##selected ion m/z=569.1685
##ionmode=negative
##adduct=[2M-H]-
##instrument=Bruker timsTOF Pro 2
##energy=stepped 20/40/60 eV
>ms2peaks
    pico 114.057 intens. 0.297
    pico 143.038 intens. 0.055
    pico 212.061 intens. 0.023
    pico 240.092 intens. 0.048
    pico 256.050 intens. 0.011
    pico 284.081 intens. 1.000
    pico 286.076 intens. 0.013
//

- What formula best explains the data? C12H16ClN3O3
- MS2 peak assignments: 284.081 C12H15ClN3O3-, 143.038 C6H8ClN2-, 114.057 C5H8NO2-
- Anyone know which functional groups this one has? carboxylic acid, amide, pyrazole, aryl chloride
- Which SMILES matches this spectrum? Cc1c(Cl)c(C)nn1CC(=O)NC1(C(=O)O)CCC1
